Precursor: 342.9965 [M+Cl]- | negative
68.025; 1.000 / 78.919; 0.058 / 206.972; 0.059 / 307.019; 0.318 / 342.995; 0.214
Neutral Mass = 308.0273
Formula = C12H13BrN4O
Precursor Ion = C12H13BrClN4O-
Fragments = 307.019 C12H12BrN4O-; 78.919 Br-; 68.025 C2H2N3-
Smiles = CC(CNC(=O)c1cccc(Br)c1)n1cncn1
Name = 3-Bromo-N-(2-[1,2,4]triazol-1-yl-propyl)-benzamide
Instrument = Orbitrap ID-X, MSn scans merged into one pseudo-MS2
Collision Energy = NCE 15/20/40/60 merged
